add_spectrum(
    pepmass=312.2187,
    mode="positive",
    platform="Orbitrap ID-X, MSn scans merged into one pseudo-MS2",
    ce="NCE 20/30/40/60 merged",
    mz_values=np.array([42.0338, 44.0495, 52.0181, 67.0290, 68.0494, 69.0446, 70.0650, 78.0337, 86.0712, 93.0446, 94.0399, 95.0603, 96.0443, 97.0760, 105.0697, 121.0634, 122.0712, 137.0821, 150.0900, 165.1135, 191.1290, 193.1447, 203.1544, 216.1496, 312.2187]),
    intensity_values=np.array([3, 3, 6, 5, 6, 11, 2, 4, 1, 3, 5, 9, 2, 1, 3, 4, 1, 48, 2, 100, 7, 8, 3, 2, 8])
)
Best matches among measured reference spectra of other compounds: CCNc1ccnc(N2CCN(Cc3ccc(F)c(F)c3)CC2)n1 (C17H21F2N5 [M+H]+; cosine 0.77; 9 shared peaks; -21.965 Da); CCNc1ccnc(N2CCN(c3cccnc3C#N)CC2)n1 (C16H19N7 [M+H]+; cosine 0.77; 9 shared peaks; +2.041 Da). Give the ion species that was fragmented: [M+H]+. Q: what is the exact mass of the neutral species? 311.2110. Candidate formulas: C18H25N5 (+1.4 ppm), C14H30FNO5 (+2.0 ppm), C15H26FN5O (-2.3 ppm), C10H29N7O2S (+3.5 ppm), C17H30ClN3 (-4.5 ppm). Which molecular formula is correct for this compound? C18H25N5. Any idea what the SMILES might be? CCNc1ccnc(N2CCN(CCc3ccccc3)CC2)n1.
